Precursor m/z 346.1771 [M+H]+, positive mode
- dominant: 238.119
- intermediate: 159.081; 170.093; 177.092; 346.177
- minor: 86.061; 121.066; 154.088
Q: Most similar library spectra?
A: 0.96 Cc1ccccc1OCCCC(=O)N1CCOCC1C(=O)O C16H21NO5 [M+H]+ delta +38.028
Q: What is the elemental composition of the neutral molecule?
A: C18H23N3O4
Q: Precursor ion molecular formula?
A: C18H24N3O4+
Q: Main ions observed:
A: 238.119 C11H16N3O3+; 177.092 C11H13O2+; 170.093 C7H12N3O2+
Q: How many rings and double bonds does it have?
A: 9
Q: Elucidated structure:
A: Cc1noc(C2CC(O)CN2C(=O)CCCOc2ccccc2C)n1
Q: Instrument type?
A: Bruker timsTOF Pro 2
Q: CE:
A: 20 eV
Q: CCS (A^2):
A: 182.9
